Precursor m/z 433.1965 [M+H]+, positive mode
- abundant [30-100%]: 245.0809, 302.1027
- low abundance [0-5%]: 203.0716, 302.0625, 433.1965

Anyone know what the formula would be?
C22H28N2O7
Candidate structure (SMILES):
Cc1c(CCC(=O)NCC(=O)NC(CC(C)C)C(=O)O)c(=O)oc2c(C)c(O)ccc12
Compound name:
EiM07-28458
Instrument:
Orbitrap ID-X
Which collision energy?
NCE 15%
